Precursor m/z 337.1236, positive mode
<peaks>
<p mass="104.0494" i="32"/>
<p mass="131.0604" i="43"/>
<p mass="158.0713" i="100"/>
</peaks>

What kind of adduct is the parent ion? [M+H]+
Possible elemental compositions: C13H18F6O3 (+0.9 ppm), C17H16N6S (+1.8 ppm), C15H23Cl2FN2O (-2.4 ppm), C16H21ClN4S (-3.6 ppm); 36 CHNOPSFCl formulas within 5 ppm
Proposed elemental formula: C17H16N6S
Canonical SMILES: CCc1cc2c(NCc3ccc(-n4cncn4)cc3)ncnc2s1
MS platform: Orbitrap ID-X
Collision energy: NCE 45%
